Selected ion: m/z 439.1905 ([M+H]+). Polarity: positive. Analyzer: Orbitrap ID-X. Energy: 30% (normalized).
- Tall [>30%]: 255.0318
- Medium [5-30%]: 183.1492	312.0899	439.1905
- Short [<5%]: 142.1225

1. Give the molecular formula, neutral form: C24H27ClN4O2
2. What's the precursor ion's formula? C24H28ClN4O2+
3. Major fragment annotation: 312.0899 C17H15ClN3O+; 255.0318 C14H8ClN2O+; 183.1492 C10H19N2O+
4. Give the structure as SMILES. O=C(c1ccc2ncn(-c3ccc(Cl)cc3)c2c1)N1CCCN(CC2CCCO2)CC1
